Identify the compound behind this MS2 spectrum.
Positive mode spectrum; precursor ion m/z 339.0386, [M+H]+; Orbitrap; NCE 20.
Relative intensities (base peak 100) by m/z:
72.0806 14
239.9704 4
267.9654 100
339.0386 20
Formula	C15H15ClN2OS2
Smiles	O=C(CSc1nc(-c2ccc(Cl)cc2)cs1)N1CCCC1
